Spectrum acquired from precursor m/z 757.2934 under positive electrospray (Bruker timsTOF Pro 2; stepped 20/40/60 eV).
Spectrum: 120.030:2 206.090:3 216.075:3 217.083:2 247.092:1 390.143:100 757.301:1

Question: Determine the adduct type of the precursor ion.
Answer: [2M+Na]+
Question: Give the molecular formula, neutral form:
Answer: C20H21N3O4
Question: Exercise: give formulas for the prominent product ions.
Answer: 390.143 C20H21N3NaO4+
Question: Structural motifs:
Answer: amide, methoxy, benzene ring, pyrrolidine
Question: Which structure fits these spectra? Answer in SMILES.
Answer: COC1CC(c2nnc(C)o2)N(C(=O)COc2ccc3ccccc3c2)C1
